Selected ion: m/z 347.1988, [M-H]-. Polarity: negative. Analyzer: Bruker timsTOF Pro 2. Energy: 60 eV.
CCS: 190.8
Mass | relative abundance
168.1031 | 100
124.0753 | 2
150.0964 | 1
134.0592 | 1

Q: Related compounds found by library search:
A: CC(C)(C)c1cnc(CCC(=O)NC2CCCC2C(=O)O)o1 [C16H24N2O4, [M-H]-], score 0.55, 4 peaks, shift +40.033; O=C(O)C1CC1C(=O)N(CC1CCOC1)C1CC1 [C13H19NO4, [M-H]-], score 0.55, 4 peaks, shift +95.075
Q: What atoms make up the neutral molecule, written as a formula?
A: C19H28N2O4
Q: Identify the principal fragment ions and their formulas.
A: 168.1031 C9H14NO2-
Q: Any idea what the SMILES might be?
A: C(Cc1ncc(C(C)(C)C)o1)C(=O)N1C(C(=O)O)CC2CCCCC21
Q: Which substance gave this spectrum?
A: 1-[3-(5-tert-butyl-1,3-oxazol-2-yl)propanoyl]-octahydro-1H-indole-2-carboxylic acid
